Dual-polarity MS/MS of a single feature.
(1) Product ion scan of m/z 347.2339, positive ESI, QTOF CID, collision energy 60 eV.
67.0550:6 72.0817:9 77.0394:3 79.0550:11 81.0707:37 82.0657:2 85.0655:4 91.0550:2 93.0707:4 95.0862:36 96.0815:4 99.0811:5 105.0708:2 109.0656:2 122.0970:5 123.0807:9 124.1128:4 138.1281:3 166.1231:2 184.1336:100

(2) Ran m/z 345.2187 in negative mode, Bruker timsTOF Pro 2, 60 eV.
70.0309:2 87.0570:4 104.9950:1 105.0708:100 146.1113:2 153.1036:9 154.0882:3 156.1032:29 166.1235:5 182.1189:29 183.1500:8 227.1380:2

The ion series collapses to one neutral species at 346.2266 from 347.2339 as [M+H]+, 346.2260 from 345.2187 as [M-H]-.
Formula: C20H30N2O3
Fragments: from the [M+H]+ precursor, 184.1336 C10H18NO2+; 123.0807 C8H11O+; 95.0862 C7H11+; 81.0707 C6H9+; 79.0550 C6H7+
Smiles: Cc1ccccc1CCNC(=O)C(C)N1CCCC(CCC(=O)O)C1
